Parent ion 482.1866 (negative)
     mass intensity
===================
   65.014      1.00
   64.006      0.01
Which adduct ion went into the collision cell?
[M-H]-
Which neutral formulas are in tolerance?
C24H29N5O4S (-0.3 ppm), C20H32ClF2N3O6 (-1.8 ppm), C15H30ClN9O7 (-3.7 ppm); 124 CHNOPSFCl formulas within 5 ppm
Assigned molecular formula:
C24H29N5O4S
How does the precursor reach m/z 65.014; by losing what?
C21H27N3O4S
How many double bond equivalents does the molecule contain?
13
Give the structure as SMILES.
CCOc1ccc(NS(=O)(=O)c2cc(C(=O)N3CCN(c4cccc(C)c4)C(C)C3)n[nH]2)cc1
Instrument:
Orbitrap ID-X
Collision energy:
NCE 60%
